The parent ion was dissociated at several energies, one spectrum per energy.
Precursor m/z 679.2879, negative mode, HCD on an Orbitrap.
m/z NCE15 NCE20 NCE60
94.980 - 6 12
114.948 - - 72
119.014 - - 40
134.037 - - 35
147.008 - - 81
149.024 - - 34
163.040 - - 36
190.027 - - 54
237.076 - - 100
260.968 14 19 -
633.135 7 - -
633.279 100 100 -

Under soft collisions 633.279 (C35H41N2O9-) leads; under hard collisions 237.076 (C12H13O5-) leads.
Precursor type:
[M+HCOO]-
Give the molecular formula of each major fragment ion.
633.279 C35H41N2O9-; 237.076 C12H13O5-; 163.040 C9H7O3-; 149.024 C8H5O3-; 134.037 C8H6O2-
MolecularFormula:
C35H42N2O9
Likely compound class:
Yohimbine alkaloids
Translate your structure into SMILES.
COC(=O)C1C2CC3c4[nH]c5cc(OC)ccc5c4CCN3CC2CC(OC(=O)C=Cc2cc(OC)c(OC)c(OC)c2)C1OC
What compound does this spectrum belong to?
rescinnamine
Which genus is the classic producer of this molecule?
Rauvolfia
